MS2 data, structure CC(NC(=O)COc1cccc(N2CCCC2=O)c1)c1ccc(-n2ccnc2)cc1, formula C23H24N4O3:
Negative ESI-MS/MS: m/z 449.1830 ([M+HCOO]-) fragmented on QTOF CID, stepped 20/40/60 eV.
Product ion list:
143.061=10,176.072=60,201.103=9,216.067=3,343.156=2,345.173=18,403.177=100
Collision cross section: 203.2
